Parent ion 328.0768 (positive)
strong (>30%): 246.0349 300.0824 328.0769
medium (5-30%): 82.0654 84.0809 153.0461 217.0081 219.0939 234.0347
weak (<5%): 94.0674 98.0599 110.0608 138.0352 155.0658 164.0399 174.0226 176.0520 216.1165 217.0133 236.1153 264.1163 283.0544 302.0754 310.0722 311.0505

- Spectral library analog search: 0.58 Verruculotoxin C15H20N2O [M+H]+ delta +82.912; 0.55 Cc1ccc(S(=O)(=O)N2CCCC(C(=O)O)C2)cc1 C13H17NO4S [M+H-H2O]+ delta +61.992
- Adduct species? [M+H-NH3]+
- Deduce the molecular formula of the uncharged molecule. C13H17FN4O4S
- Diagnostic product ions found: 84.0809 = tetrahydropyridinium (piperidine type)
- What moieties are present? amide, sulfonamide, benzene ring, piperidine, aryl fluoride
- Structure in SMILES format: NC(=O)c1cc(NC(=O)C2CCN(S(N)(=O)=O)CC2)ccc1F
- Instrument: Bruker timsTOF Pro 2
- CE: 20 eV
- CCS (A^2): 170.1
